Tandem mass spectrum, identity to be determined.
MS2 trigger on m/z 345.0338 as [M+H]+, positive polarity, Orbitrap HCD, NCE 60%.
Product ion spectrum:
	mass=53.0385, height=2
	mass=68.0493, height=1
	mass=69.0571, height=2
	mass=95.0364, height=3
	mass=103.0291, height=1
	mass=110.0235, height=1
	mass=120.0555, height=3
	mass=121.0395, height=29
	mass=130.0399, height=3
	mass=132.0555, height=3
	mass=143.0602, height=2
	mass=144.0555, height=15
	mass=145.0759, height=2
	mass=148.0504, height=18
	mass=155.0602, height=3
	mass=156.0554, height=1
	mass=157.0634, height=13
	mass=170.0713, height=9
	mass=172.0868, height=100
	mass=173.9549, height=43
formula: C15H13BrN4O
smiles: c1(C#N)cccc(N2CCC(Oc3ccncc3Br)C2)n1
